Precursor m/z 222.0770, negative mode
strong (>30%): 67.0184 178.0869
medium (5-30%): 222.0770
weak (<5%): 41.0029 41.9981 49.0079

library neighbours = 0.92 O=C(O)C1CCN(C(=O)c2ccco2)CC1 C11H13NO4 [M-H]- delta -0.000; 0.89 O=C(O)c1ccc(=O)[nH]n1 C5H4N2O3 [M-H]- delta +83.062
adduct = [M-H]-
formula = C11H13NO4
fragments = 178.0869 C10H12NO2-; 67.0184 C4H3O-; 41.9981 CNO-; 41.0029 C2HO-
groups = carboxylic acid, amide, piperidine, furan
smiles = O=C(O)C1CCCN(C(=O)c2ccco2)C1
instrument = Orbitrap ID-X
collision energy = 30% (normalized)
